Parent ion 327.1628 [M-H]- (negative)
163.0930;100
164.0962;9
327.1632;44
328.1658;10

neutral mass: 328.1699
formula: C18H21FN4O
fragments: 163.0930 C11H12F-
name: N-[(4-cyclopropyl-4H-1,2,4-triazol-3-yl)methyl]-1-(3-fluorophenyl)cyclopentane-1-carboxamide
smiles: O=C(NCc1nncn1C1CC1)C1(c2cccc(F)c2)CCCC1
instrument: Bruker timsTOF Pro 2
collision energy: 20 eV
ccs: 175.9
